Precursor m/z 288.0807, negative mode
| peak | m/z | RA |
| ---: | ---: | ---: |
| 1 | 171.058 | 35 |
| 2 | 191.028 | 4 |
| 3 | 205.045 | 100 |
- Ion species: [M-H]-
- Determine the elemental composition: C14H15N3O2S
- Precursor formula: C14H14N3O2S-
- Report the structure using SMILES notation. C=CCNC(=O)COc1ncnc2sc3c(c12)CCC3
- Identified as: N-(prop-2-en-1-yl)-2-{7-thia-9,11-diazatricyclo[6.4.0.0,2,6]dodeca-1(12),2(6),8,10-tetraen-12-yloxy}acetamide
- Instrument: Bruker timsTOF Pro 2
- Collision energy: 20 eV
- Collision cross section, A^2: 167.9
